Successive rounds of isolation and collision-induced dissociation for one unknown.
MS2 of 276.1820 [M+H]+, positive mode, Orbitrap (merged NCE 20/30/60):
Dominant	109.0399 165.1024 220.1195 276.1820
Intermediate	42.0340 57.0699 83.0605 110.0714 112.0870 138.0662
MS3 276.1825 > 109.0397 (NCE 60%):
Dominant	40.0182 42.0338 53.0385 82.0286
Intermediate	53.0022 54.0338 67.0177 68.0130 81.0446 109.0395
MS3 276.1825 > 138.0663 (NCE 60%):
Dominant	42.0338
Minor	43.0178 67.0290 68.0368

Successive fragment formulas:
C14H22N5O+ -(C9H17N3)-> C5H5N2O+
C14H22N5O+ -(C8H14N2)-> C6H8N3O+
{"formula": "C14H21N5O", "smiles": "Cc1c(C(=O)N(C)c2cnn(C)c2)cnn1CC(C)C"}
